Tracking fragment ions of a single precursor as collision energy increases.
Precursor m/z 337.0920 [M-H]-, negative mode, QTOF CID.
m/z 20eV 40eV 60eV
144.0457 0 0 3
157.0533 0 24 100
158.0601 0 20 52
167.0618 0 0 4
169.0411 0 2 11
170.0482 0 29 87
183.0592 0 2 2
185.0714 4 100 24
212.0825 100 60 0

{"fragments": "212.0825 C12H10N3O-, 185.0714 C11H9N2O-, 170.0482 C10H6N2O-, 169.0411 C10H5N2O-, 158.0601 C10H8NO-", "formula": "C15H13F3N4O2", "smiles": "N#CC1CN(C(=O)NCC(F)(F)F)CC12C(=O)Nc1ccccc12"}
